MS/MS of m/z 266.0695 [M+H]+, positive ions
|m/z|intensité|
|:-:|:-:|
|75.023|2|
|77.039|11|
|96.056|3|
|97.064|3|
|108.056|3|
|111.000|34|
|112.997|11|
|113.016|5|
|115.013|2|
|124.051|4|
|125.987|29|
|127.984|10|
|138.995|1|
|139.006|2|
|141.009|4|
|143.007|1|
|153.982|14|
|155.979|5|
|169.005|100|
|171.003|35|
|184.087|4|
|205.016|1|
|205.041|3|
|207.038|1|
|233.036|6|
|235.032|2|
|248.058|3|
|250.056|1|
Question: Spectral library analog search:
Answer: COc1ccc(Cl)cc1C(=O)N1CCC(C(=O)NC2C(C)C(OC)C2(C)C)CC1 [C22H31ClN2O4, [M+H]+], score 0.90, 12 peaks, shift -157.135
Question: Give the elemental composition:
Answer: C12H12ClN3O2
Question: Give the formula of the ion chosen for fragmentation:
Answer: C12H13ClN3O2+
Question: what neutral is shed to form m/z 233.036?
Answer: CH5O
Question: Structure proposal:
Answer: COc1ccc(Cl)cc1C(=O)Nc1ccn(C)n1
Question: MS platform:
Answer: Bruker timsTOF Pro 2
Question: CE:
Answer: 40 eV
Question: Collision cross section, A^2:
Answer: 156.3
